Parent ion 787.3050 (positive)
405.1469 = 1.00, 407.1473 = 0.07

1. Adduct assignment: [2M+Na]+
2. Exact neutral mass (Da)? 382.1562
3. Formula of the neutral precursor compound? C18H26N2O5S
4. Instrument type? Bruker timsTOF Pro 2
5. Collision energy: 40 eV
6. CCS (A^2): 271.2
